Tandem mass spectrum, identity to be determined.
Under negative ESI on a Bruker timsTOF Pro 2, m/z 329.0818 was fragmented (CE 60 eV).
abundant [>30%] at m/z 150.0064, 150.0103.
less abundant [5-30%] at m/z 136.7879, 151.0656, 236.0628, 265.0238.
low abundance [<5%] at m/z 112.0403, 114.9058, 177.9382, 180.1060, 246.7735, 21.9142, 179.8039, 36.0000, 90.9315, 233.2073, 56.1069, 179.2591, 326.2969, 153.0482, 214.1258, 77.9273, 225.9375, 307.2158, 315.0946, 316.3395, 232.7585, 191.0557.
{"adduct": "[M-H]-", "neutral_mass": "330.0884", "precursor_ion": "C16H14ClN4O2-", "fragments": "112.0403 C5H6NO2-, 36.0000 C3-", "formula": "C16H15ClN4O2", "rdbe": "11", "groups": "amide; alcohol; benzene ring; indole; pyrazole; aryl chloride", "smiles": "O=C(NC1CC(O)C1n1cccn1)c1[nH]c2ccccc2c1Cl"}
